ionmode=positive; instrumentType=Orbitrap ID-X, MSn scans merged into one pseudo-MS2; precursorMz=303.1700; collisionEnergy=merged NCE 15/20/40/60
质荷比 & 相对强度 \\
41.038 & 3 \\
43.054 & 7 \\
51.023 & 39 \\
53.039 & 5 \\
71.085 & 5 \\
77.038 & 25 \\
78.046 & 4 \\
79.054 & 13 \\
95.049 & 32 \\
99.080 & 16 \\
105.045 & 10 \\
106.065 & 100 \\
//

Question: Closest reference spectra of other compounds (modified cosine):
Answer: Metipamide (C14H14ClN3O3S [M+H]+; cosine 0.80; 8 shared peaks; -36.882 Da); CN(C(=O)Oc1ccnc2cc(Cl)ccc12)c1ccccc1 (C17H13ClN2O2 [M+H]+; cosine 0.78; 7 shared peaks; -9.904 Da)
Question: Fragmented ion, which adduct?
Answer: [M+H]+
Question: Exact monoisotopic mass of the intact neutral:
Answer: 302.1630
Question: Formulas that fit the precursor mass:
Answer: C17H22N2O3 (-1.1 ppm), C8H24FN6O3P (-1.4 ppm), C13H26F3O2P (+1.6 ppm), C10H22N8OS (-3.3 ppm), C17H25ClF2 (+4.8 ppm); 14 CHNOPSFCl formulas within 5 ppm
Question: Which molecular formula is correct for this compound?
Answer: C17H22N2O3
Question: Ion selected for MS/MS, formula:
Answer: C17H23N2O3+
Question: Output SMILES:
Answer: C1CC(=O)N(CN(C(=O)CCCCC)c2ccccc2)C1=O
Question: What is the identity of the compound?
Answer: N-[(2,5-dioxopyrrolidin-1-yl)methyl]-N-phenylhexanamide
